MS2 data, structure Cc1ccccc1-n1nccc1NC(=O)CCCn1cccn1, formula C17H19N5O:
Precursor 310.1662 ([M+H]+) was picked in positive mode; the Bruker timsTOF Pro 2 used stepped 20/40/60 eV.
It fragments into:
69.034	9	C4H5O+
109.077	17	C6H9N2+
137.072	100	C7H9N2O+
157.017	15
174.103	22	C10H12N3+
200.082	9	C11H10N3O+
242.129	46	C14H16N3O+
310.166	17	C17H20N5O+
